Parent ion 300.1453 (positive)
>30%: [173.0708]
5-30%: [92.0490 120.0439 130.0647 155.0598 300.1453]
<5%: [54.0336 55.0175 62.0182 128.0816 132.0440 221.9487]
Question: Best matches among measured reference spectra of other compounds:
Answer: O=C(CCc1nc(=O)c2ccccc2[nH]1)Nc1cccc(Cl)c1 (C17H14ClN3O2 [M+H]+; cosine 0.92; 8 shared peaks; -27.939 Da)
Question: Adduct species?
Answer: [M+H]+
Question: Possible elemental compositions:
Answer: C15H17N5O2 (-0.7 ppm), C15H25NOS2 (+0.9 ppm), C10H20F3N5S (-3.8 ppm), C14H21NO6 (+3.8 ppm); 13 CHNOPSFCl formulas within 5 ppm
Question: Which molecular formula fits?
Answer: C15H17N5O2
Question: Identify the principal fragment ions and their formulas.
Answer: 173.0708 C10H9N2O+, 155.0598 C10H7N2+, 128.0816 C5H10N3O+
Question: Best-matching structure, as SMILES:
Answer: c1(CC(C)O)cn(CCc2nc3ccccc3c(=O)[nH]2)nn1
Question: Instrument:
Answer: Orbitrap ID-X
Question: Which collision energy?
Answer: NCE 15/20/30/60 merged
